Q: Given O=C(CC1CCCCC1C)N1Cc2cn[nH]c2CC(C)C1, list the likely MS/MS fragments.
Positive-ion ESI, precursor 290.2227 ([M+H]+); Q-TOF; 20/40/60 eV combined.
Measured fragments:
strong (>30%): 123.0922 [C7H11N2+] 152.1190 [C8H14N3+] 290.2233 [C17H28N3O+]
medium (5-30%): 81.0452 [C4H5N2+] 95.0860 [C7H11+] 109.0765 [C6H9N2+] 135.0921 [C8H11N2+]
weak (<5%): 95.0608 [C5H7N2+] 97.1013 [C7H13+] 111.1173 [C8H15+] 121.0764 [C7H9N2+] 121.1018 [C9H13+] 139.1122 [C9H15O+]
